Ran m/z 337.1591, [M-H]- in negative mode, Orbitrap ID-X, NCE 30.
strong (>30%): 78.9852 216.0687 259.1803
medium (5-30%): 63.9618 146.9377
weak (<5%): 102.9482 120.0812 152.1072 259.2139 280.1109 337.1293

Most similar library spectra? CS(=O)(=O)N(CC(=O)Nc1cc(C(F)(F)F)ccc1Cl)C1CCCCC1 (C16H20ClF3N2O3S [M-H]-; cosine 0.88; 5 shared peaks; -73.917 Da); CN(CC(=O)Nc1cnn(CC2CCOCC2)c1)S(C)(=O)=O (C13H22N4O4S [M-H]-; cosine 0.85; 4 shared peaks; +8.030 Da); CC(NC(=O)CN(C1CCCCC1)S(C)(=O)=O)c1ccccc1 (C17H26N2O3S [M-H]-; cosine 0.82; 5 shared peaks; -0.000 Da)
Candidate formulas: C17H26N2O3S (-0.1 ppm), C15H28FO5P (+1.6 ppm), C7H22ClF3N10 (-1.7 ppm), C12H21F3N6O2 (-4.2 ppm); 23 CHNOPSFCl formulas within 5 ppm
What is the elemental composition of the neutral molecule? C17H26N2O3S
Which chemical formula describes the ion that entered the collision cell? C17H25N2O3S-
Which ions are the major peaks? 63.9618 O2S-
Structure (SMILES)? Cc1ccc(C)c(NC(=O)CN(C2CCCCC2)S(C)(=O)=O)c1
